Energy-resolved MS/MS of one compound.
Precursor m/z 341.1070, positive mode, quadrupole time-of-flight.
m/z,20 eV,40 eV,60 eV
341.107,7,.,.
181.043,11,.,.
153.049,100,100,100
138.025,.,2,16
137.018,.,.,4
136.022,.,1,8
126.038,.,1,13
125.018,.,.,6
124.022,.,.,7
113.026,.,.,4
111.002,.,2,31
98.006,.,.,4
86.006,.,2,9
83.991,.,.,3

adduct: [M+H]+
fragments: 153.049 C7H9N2S+; 138.025 C6H6N2S+; 126.038 C6H8NS+; 111.002 C4H3N2S+
formula: C17H16N4O2S
smiles: c1csc(N2CCCC2c2nc(-c3ccc4c(c3)CCO4)no2)n1
